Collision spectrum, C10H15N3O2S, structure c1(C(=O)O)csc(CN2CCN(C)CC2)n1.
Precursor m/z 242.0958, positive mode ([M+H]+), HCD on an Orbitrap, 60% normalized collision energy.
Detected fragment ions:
high: m/z 70.065
mid: m/z 42.034 98.084 113.107
low: m/z 113.005
